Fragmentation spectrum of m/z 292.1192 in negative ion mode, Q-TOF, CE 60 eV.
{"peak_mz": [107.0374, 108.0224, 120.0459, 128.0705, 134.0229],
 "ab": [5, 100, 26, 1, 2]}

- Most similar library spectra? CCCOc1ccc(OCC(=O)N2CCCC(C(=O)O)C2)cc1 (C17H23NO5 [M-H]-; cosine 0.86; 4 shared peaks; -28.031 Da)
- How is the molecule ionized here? [M-H]-
- What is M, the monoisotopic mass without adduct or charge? 293.1263
- Candidate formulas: C15H19NO5 (+0.5 ppm), C12H20FNO6 (-3.4 ppm), C6H18F3N7OS (+6.5 ppm); 23 CHNOPSFCl formulas within 10 ppm
- Give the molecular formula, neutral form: C15H19NO5
- Substructures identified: carboxylic acid; amide; methoxy; benzene ring; piperidine
- Output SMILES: C1CCC(C(=O)O)CN1C(=O)COc1ccc(OC)cc1
